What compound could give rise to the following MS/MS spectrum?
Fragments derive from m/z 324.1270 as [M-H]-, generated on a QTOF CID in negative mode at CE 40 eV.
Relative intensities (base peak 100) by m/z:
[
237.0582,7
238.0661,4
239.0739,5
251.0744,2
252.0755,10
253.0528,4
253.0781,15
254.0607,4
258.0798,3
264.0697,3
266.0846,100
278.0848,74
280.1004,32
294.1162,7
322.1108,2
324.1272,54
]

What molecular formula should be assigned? C17H16FN5O. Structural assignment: C1COCCN1c1ccc(Nc2ncnc3ccc(F)cc23)cn1.
